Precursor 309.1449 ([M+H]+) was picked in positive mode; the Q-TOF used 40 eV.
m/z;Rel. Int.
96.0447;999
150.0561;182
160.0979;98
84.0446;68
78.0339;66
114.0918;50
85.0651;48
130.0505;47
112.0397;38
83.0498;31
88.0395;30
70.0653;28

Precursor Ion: C15H21N2O5+
Fragments: 160.0979 C7H14NO3+; 150.0561 C8H8NO2+; 130.0505 C5H8NO3+; 114.0918 C6H12NO+; 96.0447 C5H6NO+; 85.0651 C5H9O+; 84.0446 C4H6NO+; 78.0339 C5H4N+
Formula: C15H20N2O5
Smiles: O=C(CCn1ccccc1=O)N(CC(=O)O)C1CCOCC1
